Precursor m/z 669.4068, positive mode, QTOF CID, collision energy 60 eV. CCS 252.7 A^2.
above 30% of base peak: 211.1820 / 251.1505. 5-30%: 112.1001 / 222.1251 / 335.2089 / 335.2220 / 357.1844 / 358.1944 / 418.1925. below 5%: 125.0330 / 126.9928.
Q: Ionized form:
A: [2M+H]+
Q: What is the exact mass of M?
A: 334.2005
Q: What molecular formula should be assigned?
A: C17H26N4O3
Q: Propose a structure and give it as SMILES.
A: COc1cc(C(=O)N2CCC3(CCN(C(=O)CC(C)C)C3)C2)n[nH]1
